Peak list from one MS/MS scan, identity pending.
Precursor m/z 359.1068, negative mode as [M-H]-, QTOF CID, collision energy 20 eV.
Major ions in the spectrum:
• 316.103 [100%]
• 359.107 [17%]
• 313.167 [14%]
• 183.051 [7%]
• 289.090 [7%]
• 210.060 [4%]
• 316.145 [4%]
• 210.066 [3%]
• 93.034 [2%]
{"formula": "C18H20N2O4S", "smiles": "c1cc(S(=O)(=O)CC)ccc1CNC(=O)NC1COc2ccccc21"}
